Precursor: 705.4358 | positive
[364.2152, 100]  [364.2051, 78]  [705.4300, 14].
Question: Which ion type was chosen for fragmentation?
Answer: [2M+Na]+
Question: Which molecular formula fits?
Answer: C19H27N5O
Question: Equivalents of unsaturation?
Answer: 9
Question: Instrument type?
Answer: Bruker timsTOF Pro 2
Question: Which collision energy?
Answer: 20 eV
Question: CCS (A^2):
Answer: 275.8
